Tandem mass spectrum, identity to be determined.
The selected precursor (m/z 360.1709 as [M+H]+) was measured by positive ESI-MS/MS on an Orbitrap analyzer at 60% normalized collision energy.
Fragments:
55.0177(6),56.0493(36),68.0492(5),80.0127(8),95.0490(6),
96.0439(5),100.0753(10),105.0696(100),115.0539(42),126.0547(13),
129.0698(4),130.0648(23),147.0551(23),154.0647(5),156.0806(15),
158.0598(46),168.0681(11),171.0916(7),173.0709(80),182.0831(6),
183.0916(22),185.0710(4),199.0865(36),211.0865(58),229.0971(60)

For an [M+H]+ ion, the uncharged species has mass 360.1709 - 1.0073 = 359.1636 Da.
Note: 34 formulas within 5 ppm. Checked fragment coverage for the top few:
C22H21N3O2 +0.7 ppm, 99%
C12H19F2N9O2 +1.8 ppm, 90%
C19H22FN3O3 -2.5 ppm, 99%
Fragment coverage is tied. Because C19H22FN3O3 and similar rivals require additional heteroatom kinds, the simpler C22H21N3O2 is chosen (+0.7 ppm; RDBE 14).
Taking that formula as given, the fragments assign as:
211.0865 C13H11N2O+, loss of C9H11NO
199.0865 C12H11N2O+, loss of C10H11NO
173.0709 C10H9N2O+, loss of C12H13NO
158.0598 C10H8NO+, loss of C12H14N2O
115.0539 C9H7+, loss of C13H15N3O2
105.0696 C8H9+, loss of C14H13N3O2
56.0493 C3H6N+, loss of C19H16N2O2
The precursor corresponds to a C22H21N3O2 species with structure Cc1ccccc1CC(=O)N1CC(n2nc(-c3ccccc3)ccc2=O)C1.
